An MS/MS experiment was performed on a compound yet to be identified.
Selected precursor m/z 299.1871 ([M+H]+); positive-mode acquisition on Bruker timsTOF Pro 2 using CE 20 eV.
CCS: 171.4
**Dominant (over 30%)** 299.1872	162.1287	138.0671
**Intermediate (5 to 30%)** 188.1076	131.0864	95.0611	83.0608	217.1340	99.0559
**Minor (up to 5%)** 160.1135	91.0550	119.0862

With [M+H]+ as the ion type, we get M = 299.1871 - 1.0073 = 298.1798.
Accurate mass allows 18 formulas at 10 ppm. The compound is C17H22N4O (+1.6 ppm, 9 rings plus double bonds).
Peak-by-peak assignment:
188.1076 C12H14NO+, loss of C5H9N3
162.1287 C11H16N+, loss of C6H7N3O
138.0671 C6H8N3O+, loss of C11H15N
131.0864 C10H11+, loss of C7H12N4O
95.0611 C5H7N2+, loss of C12H16N2O
Which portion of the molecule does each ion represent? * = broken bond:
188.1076 *C(=O)N(C)CC1(c2ccccc2)CC1
162.1287 *N(C)CC1(c2ccccc2)CC1
138.0671 *C(=O)NCc1ccnn1C
131.0864 *CC1(c2ccccc2)CC1
It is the C17H22N4O compound drawn as CN(CC1(c2ccccc2)CC1)C(=O)NCc1ccnn1C.
